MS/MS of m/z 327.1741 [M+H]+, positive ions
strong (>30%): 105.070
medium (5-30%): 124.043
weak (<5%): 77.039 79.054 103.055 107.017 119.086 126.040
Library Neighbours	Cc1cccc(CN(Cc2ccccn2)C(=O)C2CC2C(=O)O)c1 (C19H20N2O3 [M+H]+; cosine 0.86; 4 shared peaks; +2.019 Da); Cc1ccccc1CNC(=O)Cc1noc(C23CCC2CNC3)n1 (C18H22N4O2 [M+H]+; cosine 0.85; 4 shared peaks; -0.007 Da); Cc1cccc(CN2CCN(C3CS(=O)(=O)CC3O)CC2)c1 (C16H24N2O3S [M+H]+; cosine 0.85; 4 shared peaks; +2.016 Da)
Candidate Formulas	C16H26N2O3S (+1.3 ppm), C11H21F3N6O2 (-3.0 ppm), C17H27O4P (+6.5 ppm), C14H25F3N2OS (+8.8 ppm); 38 CHNOPSFCl formulas within 10 ppm
Formula	C16H26N2O3S
Precursor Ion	C16H27N2O3S+
Fragments	124.043 C3H10NO2S+; 107.017 C3H7O2S+; 105.070 C8H9+
Smiles	Cc1ccccc1C(CC(C)C)NC(=O)NCCS(C)(=O)=O
Instrument	Bruker timsTOF Pro 2
Collision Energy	40 eV
Ccs	175.4
